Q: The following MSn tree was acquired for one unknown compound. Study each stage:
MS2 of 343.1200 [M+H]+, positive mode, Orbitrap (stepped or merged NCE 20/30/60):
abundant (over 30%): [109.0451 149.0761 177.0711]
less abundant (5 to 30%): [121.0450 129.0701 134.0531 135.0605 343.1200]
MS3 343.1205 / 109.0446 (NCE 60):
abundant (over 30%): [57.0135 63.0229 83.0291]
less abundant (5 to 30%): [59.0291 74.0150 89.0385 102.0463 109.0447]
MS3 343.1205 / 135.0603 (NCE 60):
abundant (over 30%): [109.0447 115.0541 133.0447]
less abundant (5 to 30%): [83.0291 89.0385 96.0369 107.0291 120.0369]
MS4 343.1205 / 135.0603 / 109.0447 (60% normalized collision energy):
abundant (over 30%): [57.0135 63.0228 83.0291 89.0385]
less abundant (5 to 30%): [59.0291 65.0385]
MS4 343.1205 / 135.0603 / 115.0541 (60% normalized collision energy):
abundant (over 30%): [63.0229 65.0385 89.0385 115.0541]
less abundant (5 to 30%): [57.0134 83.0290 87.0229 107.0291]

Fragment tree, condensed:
C17H16FN4O3+, minus C10H10N4O3 gives C7H6F+
C17H16FN4O3+, minus C8H8N4O3 gives C9H8F+, minus C2H2 gives C7H6F+
C17H16FN4O3+, minus C8H8N4O3 gives C9H8F+, minus FH gives C9H7+
1. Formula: C17H15FN4O3
2. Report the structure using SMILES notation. Cn1cc(-c2noc(C3(Cc4ccc(F)cc4)CC3)n2)c(=O)[nH]c1=O
